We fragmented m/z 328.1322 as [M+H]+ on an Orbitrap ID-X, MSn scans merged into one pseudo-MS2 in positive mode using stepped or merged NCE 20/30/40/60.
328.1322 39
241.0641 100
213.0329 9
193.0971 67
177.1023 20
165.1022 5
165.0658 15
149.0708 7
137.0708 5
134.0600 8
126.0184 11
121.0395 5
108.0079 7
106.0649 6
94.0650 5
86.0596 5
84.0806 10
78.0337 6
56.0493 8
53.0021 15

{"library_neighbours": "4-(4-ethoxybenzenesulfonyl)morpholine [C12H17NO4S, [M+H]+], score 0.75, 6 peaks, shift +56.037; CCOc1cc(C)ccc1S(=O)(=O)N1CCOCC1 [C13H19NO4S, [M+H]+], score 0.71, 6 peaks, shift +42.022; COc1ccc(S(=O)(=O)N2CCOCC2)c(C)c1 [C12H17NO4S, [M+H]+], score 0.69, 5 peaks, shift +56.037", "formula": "C14H21N3O4S", "fragments": "241.0641 C10H13N2O3S+; 177.1023 C10H13N2O+; 53.0021 C3HO+", "neutral_losses": "C4H9NO (morpholine) to 241.0641", "name": "2-ETHYL-8-(MORPHOLINE-4-SULFONYL)-1H,2H,3H,4H,5H-PYRROLO[1,2-A][1,4]DIAZEPIN-1-ONE", "smiles": "CCN1CCCn2cc(S(=O)(=O)N3CCOCC3)cc2C1=O"}
